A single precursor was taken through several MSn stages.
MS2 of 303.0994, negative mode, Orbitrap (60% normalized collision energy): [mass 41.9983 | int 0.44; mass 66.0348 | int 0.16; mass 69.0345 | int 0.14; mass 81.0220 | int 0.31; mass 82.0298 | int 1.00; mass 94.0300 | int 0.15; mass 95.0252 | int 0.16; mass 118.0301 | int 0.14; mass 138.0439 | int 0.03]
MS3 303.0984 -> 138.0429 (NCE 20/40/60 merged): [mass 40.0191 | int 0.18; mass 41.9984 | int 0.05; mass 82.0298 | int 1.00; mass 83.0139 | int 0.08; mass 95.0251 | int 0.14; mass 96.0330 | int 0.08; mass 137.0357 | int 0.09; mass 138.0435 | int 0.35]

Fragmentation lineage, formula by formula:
C15H15N2O5- -(C9H9O3)-> C6H6N2O2-
{"adduct": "[M-H]-", "formula": "C15H16N2O5", "smiles": "COc1ccc(C(NC(=O)Cc2cc(C)on2)C(=O)O)cc1"}
